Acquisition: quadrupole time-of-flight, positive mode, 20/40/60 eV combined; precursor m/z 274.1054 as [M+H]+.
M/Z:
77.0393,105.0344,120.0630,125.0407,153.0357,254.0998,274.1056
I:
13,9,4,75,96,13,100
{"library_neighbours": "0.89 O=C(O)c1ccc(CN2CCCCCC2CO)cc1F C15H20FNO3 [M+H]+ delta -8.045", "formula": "C13H14F3NO2", "fragments": "254.0998 C13H14F2NO2+, 153.0357 C8H6FO2+, 120.0630 C5H8F2N+", "neutral_losses": "FH (hydrogen fluoride) to 254.0998", "rdbe": "6", "smiles": "O=C(O)c1ccc(CN2CCC(F)(F)CC2)cc1F"}
